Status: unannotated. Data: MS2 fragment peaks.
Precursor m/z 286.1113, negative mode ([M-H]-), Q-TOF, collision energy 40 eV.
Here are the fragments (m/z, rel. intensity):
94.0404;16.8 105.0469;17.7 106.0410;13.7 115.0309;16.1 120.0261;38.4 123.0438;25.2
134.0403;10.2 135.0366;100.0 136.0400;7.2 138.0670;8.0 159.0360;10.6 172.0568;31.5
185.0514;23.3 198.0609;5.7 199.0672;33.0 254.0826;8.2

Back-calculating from [M-H]-, 286.1113 + 1.0073 yields a neutral mass of 287.1186 Da.
Accurate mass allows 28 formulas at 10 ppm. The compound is C14H14FN5O (+1.2 ppm, 10 rings plus double bonds).
Assign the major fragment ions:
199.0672 C12H8FN2-, loss of C2H5N3O
185.0514 C11H6FN2-, loss of C3H7N3O
172.0568 C11H7FN-, loss of C3H6N4O
135.0366 C7H4FN2-, loss of C7H9N3O
123.0438 C5H5N3O-, loss of C9H8FN2
120.0261 C7H3FN-, loss of C7H10N4O
94.0404 C4H4N3-, loss of C10H9FN2O
Parts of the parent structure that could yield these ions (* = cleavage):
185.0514 *C1CN(c2cccc(F)c2C#N)CC1*
135.0366 *N(*)c1cccc(F)c1C#N
123.0438 *C(OC)C(*)c1c[nH]nn1
120.0261 *c1cccc(F)c1C#N
Everything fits COC1CN(c2cccc(F)c2C#N)CC1c1c[nH]nn1, a C14H14FN5O molecule.
